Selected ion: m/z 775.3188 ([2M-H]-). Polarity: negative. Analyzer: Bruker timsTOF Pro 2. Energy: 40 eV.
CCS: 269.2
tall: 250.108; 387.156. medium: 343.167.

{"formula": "C20H24N2O6", "smiles": "c1c(OC)c(OC)cc2c1C(CC(=O)O)N(C(=O)Cc1c(C)noc1C)CC2"}
